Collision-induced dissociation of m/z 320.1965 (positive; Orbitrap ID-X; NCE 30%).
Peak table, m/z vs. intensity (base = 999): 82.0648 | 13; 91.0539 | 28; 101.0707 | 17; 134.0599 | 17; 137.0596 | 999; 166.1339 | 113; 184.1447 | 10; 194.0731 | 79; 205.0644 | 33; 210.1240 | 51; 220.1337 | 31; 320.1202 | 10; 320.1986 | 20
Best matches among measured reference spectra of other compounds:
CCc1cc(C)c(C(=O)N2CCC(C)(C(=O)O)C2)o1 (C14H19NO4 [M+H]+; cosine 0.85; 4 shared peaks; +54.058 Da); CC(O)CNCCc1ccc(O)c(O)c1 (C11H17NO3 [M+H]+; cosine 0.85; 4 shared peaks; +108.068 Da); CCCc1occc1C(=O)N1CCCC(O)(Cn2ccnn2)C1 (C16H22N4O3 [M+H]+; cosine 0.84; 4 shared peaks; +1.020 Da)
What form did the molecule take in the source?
[M+H]+
Proposed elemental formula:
C17H25N3O3
Top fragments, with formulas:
220.1337 C13H18NO2+, 210.1240 C10H16N3O2+, 166.1339 C9H16N3+, 137.0596 C8H9O2+
Proposed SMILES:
CCCc1occc1C(=O)N1CCC(N2CCCNC2=O)CC1
